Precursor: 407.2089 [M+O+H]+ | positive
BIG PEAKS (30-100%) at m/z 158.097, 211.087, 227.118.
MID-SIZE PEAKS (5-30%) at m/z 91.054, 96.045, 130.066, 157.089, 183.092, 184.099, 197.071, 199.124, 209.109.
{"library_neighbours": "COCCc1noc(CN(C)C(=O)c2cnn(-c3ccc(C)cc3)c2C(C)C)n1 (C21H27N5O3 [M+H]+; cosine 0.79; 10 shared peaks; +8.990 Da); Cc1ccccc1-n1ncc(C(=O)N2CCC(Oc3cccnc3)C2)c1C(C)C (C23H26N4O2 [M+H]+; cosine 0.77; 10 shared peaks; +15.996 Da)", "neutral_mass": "390.2056", "formula": "C23H26N4O2", "fragments": "227.118 C14H15N2O+; 211.087 C13H11N2O+; 199.124 C13H15N2+; 197.071 C12H9N2O+; 184.099 C12H12N2+; 183.092 C12H11N2+; 130.066 C9H8N+; 96.045 C5H6NO+", "smiles": "Cc1ccc(-n2ncc(C(=O)N3CCC(Oc4cccnc4)C3)c2C(C)C)cc1", "name": "3-({1-[1-(4-methylphenyl)-5-(propan-2-yl)-1H-pyrazole-4-carbonyl]pyrrolidin-3-yl}oxy)pyridine", "instrument": "Bruker timsTOF Pro 2", "collision_energy": "60 eV", "ccs": "215.1"}
